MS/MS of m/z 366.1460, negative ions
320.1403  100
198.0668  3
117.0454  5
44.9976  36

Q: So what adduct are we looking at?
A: [M+HCOO]-
Q: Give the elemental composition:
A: C19H19N3O2
Q: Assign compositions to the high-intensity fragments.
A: 320.1403 C19H18N3O2-, 198.0668 C11H8N3O-, 117.0454 C7H5N2-
Q: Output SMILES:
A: O=C(Cn1cnc2ccccc21)NCC1Cc2ccccc2CO1
Q: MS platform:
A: Orbitrap ID-X
Q: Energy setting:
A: 20% (normalized)
